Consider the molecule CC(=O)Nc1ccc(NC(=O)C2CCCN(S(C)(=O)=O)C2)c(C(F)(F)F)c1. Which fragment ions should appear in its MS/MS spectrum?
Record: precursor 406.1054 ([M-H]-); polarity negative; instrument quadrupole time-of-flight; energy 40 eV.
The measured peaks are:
s > 30 %: [328.1285]
m 5–30 %: [197.0532,217.0596,268.1086]
w ≤ 5 %: [120.0125,229.0596]
